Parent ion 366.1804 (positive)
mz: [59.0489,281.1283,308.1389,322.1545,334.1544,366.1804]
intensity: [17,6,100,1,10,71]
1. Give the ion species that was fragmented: [M+H]+
2. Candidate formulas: C16H32ClN3S2 (+1.4 ppm), C13H24F5N3O3 (-1.8 ppm), C21H23N3O3 (-2.2 ppm), C10H25F2N5O7 (+2.5 ppm), C14H28F4NO3P (-3.2 ppm); 28 CHNOPSFCl formulas within 5 ppm
3. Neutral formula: C21H23N3O3
4. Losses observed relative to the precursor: CH4O (methanol) to 334.1544
5. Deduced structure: c1cccc(C2(C#N)CCN(C(=O)c3ccnc(OCCOC)c3)CC2)c1
6. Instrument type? Orbitrap ID-X
7. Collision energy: NCE 20%
